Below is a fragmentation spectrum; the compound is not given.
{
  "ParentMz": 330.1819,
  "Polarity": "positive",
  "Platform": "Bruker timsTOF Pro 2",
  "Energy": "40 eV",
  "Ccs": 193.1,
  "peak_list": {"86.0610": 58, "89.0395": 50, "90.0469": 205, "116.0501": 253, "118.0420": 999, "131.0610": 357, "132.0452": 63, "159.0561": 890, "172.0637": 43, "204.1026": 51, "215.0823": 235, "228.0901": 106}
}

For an [M+H]+ ion, the uncharged species has mass 330.1819 - 1.0073 = 329.1746 Da.
How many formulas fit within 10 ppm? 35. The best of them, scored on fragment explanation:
C11H23N9OS 0.0 ppm, 69%
C18H23N3O3 +2.1 ppm, 100%
C14H27F3NO2P +4.5 ppm, 77%
C12H24N7O2P +5.2 ppm, 66%
C11H20FN9O2 +6.8 ppm, 73%
Consensus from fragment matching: C18H23N3O3 (+2.1 ppm error, RDBE 9).
Product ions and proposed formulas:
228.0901 C13H12N2O2+, loss of C5H12NO
215.0823 C12H11N2O2+, loss of C6H13NO
172.0637 C10H8N2O+, loss of C8H16NO2
159.0561 C9H7N2O+, loss of C9H17NO2
131.0610 C8H7N2+, loss of C10H17NO3
116.0501 C8H6N+, loss of C10H18N2O3
90.0469 C7H6+, loss of C11H18N3O3
89.0395 C7H5+, loss of C11H19N3O3
86.0610 C4H8NO+, loss of C14H16N2O2
Substructure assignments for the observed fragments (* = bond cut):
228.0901 *c1ccc(-c2nc(C3(OC)CCC3)no2)cc1
215.0823 *OC1(c2noc(-c3ccc(*)cc3)n2)CCC1
159.0561 *Cc1ccc(-c2nc(*)no2)cc1
90.0469 *Cc1ccc(*)cc1
Correct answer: COC1(c2noc(-c3ccc(CN4CCOCC4)cc3)n2)CCC1 with formula C18H23N3O3
